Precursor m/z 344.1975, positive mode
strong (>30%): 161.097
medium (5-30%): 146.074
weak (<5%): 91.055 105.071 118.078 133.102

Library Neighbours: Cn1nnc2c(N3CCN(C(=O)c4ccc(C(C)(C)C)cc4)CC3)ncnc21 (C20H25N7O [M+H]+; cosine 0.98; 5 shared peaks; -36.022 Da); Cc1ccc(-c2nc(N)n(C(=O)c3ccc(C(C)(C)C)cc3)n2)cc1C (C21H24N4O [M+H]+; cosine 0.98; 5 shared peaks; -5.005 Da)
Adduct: [M+H]+
Candidate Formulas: C14H28F3N3OS (-0.9 ppm), C19H25N3O3 (+1.8 ppm), C24H25NO (-9.9 ppm); 40 CHNOPSFCl formulas within 10 ppm
Formula: C19H25N3O3
Smiles: Cc1noc(C)c1N(C)C(=O)CNC(=O)c1ccc(C(C)(C)C)cc1
Instrument: Bruker timsTOF Pro 2
Collision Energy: 40 eV
Ccs: 193.7
